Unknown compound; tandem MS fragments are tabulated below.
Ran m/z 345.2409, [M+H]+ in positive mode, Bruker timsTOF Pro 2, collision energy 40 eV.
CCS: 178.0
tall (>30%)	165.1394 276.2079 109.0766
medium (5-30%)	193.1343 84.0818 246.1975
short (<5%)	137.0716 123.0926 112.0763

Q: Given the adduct [M+H]+, what is the neutral mass? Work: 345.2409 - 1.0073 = 344.2336 Da.
Candidates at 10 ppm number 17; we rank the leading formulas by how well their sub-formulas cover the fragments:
C18H28N6O +3.4 ppm, 100%
C15H29FN6O2 +0.1 ppm, 97%
C17H32N2O5 +7.3 ppm, 91%
C16H33N4O2P -1.4 ppm, 74%
C15H32N6OS -6.4 ppm, 74%
C18H28N6O was retained as the molecular formula: +3.4 ppm, RDBE 8, best fragment agreement.
MS2 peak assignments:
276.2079 C16H26N3O+, loss of C2H3N3
246.1975 C15H24N3+, loss of C3H5N3O
193.1343 C11H17N2O+, loss of C7H12N4
165.1394 C10H17N2+, loss of C8H12N4O
137.0716 C7H9N2O+, loss of C11H20N4
123.0926 C7H11N2+, loss of C11H18N4O
109.0766 C6H9N2+, loss of C12H20N4O
84.0818 C5H10N+, loss of C13H19N5O
Product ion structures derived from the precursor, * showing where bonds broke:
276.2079 *CC1CCCN1C(=O)Cc1c(C)nn(CC(C)C)c1C
193.1343 *C(=O)Cc1c(C)nn(CC(C)C)c1C
165.1394 *Cc1c(C)nn(CC(C)C)c1C
137.0716 *C(=O)Cc1c(C)nn(*)c1C
Formula C18H28N6O - structure Cc1nn(CC(C)C)c(C)c1CC(=O)N1CCCC1Cn1ccnn1.
